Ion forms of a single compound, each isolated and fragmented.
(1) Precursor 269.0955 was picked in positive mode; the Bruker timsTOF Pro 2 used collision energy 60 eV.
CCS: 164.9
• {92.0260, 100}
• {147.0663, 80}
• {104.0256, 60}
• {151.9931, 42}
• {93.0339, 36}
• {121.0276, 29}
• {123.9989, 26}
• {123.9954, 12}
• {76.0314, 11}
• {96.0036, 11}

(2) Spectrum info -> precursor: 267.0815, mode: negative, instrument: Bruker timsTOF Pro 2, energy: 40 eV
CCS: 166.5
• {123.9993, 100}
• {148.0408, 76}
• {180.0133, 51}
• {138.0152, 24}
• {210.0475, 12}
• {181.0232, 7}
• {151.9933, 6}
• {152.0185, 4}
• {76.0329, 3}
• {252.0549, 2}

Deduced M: 268.0882 from 269.0955 as [M+H]+; 268.0888 from 267.0815 as [M-H]-.
State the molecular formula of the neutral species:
C12H16N2O3S
Determine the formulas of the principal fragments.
from the [M-H]- precursor, 210.0475 C9H10N2O2S-; 180.0133 C8H6NO2S-; 151.9933 C7H4O2S-; 138.0152 C7H6OS-; 123.9993 C6H4OS-
Report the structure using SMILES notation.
C(=O)(NCCNC(C)=O)c1ccc(S(C)=O)cc1
State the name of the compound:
N-{2-[(4-methanesulfinylphenyl)formamido]ethyl}acetamide
